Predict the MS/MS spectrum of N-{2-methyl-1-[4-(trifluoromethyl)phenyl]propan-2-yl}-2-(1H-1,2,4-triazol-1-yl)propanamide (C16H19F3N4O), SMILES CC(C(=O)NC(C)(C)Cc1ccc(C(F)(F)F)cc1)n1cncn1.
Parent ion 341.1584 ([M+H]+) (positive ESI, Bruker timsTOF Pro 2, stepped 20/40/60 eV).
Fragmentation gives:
strong (>30%): 341.159 [C16H20F3N4O+] 181.109 [C8H13N4O+] 159.042 [C8H6F3+]
medium (5-30%): 181.083 96.056 244.131 [C13H17F3N+] 70.041 [C2H4N3+] 321.153 [C16H19F2N4O+]
